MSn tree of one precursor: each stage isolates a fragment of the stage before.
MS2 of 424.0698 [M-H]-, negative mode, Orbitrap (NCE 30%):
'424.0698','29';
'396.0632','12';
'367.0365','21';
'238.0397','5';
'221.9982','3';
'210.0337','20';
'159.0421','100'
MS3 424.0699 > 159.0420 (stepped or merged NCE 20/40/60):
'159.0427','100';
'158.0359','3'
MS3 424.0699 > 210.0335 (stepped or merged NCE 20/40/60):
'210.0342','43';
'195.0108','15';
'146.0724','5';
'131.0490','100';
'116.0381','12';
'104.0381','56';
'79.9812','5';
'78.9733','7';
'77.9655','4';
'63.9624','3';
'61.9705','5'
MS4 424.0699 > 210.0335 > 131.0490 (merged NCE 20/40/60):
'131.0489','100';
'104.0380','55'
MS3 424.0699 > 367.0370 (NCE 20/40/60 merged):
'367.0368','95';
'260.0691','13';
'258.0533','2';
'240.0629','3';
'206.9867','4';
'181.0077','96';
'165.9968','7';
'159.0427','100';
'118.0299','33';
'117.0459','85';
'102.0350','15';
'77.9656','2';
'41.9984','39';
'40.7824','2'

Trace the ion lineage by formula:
C17H13F3N5O3S- -(C9H7N5O3S)-> C8H6F3-
1. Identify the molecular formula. C17H14F3N5O3S
2. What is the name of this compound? N-[3-(1-methyl-1H-1,2,3,4-tetrazol-5-yl)benzenesulfonyl]-2-[4-(trifluoromethyl)phenyl]acetamide
3. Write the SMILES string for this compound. Cn1nnnc1-c1cccc(S(=O)(=O)NC(=O)Cc2ccc(C(F)(F)F)cc2)c1
